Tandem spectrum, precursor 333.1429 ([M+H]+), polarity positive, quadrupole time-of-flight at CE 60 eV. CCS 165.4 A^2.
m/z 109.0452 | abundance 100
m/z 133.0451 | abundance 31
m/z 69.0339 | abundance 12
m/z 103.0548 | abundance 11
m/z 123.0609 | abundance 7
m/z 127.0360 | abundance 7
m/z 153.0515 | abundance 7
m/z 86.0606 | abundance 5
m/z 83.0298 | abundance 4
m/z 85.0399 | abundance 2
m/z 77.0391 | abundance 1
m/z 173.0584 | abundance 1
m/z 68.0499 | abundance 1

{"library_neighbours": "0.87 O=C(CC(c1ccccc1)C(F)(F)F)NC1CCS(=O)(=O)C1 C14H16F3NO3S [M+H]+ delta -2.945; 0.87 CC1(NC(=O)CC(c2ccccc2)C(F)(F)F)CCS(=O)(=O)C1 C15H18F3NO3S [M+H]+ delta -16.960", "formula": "C15H19F3N2O3", "precursor_ion": "C15H20F3N2O3+", "fragments": "153.0515 C9H7F2+, 133.0451 C9H6F+, 103.0548 C8H7+, 86.0606 C4H8NO+, 69.0339 C4H5O+", "smiles": "COC1COCC1NC(=O)NC(C)(c1ccccc1)C(F)(F)F"}
